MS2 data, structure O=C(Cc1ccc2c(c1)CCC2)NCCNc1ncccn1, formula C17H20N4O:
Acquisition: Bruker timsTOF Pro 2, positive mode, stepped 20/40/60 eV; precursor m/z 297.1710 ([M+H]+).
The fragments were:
over 30%: 122.0721, 131.0864, 202.1233, 279.1606, 297.1713
5 to 30%: 91.0549, 95.0612, 96.0567, 115.0550, 116.0628, 129.0708, 139.0986
up to 5%: 79.0295, 80.0499
